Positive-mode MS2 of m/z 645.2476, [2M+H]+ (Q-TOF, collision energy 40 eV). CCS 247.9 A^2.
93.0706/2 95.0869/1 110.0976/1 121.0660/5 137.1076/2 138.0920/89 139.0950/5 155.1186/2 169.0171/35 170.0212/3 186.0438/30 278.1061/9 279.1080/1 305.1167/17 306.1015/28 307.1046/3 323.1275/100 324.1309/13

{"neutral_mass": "322.1197", "formula": "C15H19ClN4O2", "fragments": "186.0438 C7H9ClN3O+; 169.0171 C7H6ClN2O+; 138.0920 C8H12NO+", "groups": "amide, lactam, pyrazole, aryl chloride", "smiles": "O=C1CCC(NC(=O)c2[nH]nc(C3CC3)c2Cl)C(C2CC2)N1"}
